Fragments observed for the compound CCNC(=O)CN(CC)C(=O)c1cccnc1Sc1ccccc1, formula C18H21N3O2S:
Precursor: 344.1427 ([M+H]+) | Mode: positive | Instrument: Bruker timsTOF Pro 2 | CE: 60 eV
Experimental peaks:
<pre>
78.034 (15)
115.055 (57)
140.051 (7)
153.058 (12)
154.066 (12)
182.060 (15)
184.023 (7)
185.030 (25)
186.038 (100)
187.022 (9)
188.033 (8)
214.033 (53)
</pre>
